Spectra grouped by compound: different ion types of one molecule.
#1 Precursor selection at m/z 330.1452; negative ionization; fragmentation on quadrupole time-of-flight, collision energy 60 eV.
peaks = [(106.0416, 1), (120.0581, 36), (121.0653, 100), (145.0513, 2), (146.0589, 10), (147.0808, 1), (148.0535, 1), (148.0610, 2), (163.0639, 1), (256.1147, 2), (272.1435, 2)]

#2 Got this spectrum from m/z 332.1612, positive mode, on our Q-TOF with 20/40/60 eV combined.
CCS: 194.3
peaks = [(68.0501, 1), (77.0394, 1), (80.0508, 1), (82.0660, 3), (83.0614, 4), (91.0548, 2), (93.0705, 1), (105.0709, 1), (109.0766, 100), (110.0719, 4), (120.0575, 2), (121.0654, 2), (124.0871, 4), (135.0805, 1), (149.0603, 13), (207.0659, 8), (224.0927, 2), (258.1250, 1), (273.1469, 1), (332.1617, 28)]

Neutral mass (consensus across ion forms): 331.1525 from 330.1452 as [M-H]-, 331.1539 from 332.1612 as [M+H]+
FORMULA: C17H21N3O4
FRAGMENTS: from the [M+H]+ precursor, 207.0659 C11H11O4+, 149.0603 C9H9O2+, 110.0719 C5H8N3+, 109.0766 C6H9N2+, 83.0614 C4H7N2+
SMILES: Cc1cc(C(=O)NC(C)c2cnn(C)c2)cc(C)c1OCC(=O)O
